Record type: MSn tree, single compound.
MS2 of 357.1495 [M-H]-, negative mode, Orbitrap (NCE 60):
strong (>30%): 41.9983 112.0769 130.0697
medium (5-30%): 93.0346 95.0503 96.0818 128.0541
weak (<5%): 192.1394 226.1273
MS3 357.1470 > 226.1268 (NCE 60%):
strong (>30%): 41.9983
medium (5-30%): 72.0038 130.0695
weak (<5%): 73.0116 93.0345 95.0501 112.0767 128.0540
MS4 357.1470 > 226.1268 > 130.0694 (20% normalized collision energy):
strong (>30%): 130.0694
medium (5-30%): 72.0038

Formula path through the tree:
C16H25N2O5S- -(C4H5NO4)-> C12H20NOS- -(C6H8O)-> C6H12NS-
FORMULA: C16H26N2O5S
SMILES: CC1(C)CC1C(=O)NC(=CCCCCSCC(N)C(=O)O)C(=O)O
NAME: Cilastatin
